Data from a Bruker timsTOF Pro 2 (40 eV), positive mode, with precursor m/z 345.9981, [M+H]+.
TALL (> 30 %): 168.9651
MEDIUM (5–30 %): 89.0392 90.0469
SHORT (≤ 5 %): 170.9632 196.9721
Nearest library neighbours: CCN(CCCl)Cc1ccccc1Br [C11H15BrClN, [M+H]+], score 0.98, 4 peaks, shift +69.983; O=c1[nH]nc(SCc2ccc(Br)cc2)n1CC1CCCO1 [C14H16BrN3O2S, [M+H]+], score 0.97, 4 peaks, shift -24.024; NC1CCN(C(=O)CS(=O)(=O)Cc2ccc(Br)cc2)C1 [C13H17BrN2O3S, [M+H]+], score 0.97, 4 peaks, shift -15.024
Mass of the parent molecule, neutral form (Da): 344.9895
Anyone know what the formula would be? C10H12BrN5O2S
Fragment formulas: 168.9651 C7H6Br+; 90.0469 C7H6+; 89.0392 C7H5+
Functional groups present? sulfonamide, benzene ring, aryl bromide
Top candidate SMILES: O=S(=O)(NCc1nnn(C)n1)c1cccc(Br)c1C
